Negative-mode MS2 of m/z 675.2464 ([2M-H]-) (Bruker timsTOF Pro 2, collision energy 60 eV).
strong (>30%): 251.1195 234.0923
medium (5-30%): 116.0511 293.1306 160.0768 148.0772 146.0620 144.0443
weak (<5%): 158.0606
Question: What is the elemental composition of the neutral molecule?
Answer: C19H18N2O4
Question: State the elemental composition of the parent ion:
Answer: C38H35N4O8-
Question: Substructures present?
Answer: carboxylic acid, amide, benzene ring
Question: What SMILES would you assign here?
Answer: CC(=O)N1c2ccccc2CC1C(=O)NC(C(=O)O)c1ccccc1
